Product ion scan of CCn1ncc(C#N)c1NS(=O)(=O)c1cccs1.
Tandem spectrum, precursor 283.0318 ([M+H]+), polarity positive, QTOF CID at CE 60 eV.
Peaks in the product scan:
strong (>30%): 108.044
medium (5-30%): 82.995 84.003 85.011 98.990 107.036 135.002 145.052 162.011
weak (<5%): 79.029 98.007 121.051
